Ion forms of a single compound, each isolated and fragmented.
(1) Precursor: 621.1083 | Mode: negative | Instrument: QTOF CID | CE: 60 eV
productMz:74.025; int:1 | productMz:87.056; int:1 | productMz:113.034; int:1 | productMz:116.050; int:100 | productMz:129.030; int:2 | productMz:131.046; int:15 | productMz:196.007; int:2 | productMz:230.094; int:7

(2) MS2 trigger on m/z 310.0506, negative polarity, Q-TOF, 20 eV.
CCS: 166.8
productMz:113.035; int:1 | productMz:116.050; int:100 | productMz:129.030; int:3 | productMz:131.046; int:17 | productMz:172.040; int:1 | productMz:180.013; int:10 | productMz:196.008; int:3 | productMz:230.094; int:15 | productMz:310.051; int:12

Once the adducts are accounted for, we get 311.0578 from 621.1083 as [2M-H]-; 311.0579 from 310.0506 as [M-H]-.
FORMULA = C12H13N3O5S
FRAGMENTS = from the [M-H]- precursor, 180.013 C8H6NO2S-, 131.046 C4H7N2O3-, 129.030 C4H5N2O3-, 116.050 C8H6N-
SMILES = N#Cc1ccc(CS(=O)(=O)NCC(=O)NCC(=O)O)cc1
